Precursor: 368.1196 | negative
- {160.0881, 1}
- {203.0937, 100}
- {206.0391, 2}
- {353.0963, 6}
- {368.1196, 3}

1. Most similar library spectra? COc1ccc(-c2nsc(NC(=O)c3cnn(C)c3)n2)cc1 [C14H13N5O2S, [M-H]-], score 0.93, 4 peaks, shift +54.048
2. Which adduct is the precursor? [M-H]-
3. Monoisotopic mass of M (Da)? 369.1259
4. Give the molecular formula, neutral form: C18H19N5O2S
5. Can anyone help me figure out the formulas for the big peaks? 353.0963 C17H15N5O2S-
6. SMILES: c1nc(C)nc(C(C)C)c1C(=O)Nc1nc(-c2ccc(OC)cc2)ns1
7. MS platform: Bruker timsTOF Pro 2
8. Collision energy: 40 eV
9. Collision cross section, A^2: 197.3
